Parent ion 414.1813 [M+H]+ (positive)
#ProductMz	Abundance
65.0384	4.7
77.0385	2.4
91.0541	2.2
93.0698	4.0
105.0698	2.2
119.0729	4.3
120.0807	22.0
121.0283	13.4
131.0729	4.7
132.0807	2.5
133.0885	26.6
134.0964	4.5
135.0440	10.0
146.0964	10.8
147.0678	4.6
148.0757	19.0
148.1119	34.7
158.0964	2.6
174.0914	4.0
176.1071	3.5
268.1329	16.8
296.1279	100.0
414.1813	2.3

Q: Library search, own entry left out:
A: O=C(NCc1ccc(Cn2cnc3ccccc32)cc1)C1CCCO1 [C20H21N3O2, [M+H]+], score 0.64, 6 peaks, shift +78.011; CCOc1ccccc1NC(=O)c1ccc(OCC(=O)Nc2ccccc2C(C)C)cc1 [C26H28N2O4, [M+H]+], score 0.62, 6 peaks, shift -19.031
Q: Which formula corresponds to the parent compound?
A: C25H23N3O3
Q: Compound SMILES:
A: CCc1cccc(C)c1NC(=O)COc1ccccc1C(=O)Nc1ccc(C#N)cc1
Q: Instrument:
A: Orbitrap ID-X, MSn scans merged into one pseudo-MS2
Q: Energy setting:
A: NCE 15/20/40/60 merged
